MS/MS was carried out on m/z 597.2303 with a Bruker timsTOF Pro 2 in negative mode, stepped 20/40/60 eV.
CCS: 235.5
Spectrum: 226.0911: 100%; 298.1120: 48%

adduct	[2M-H]-
formula	C14H21NO4S
fragments	298.1120 C14H20NO4S-, 226.0911 C11H16NO2S-
smiles	CCc1ccccc1S(=O)(=O)N(CCC(=O)O)C(C)C
name	3-[N-(propan-2-yl)-2-ethylbenzenesulfonamido]propanoic acid
